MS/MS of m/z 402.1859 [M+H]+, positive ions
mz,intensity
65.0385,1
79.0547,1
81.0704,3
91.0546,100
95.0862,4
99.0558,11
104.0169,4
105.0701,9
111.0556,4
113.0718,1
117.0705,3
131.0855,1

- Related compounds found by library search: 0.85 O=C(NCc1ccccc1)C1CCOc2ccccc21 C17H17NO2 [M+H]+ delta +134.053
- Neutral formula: C21H27N3O3S
- Structure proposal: Cc1cc(NC(=O)CSCC(=O)NC(c2ccccc2)C2CCCCC2)no1
- MS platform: Bruker timsTOF Pro 2
- Which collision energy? 60 eV
- Collision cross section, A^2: 197.2
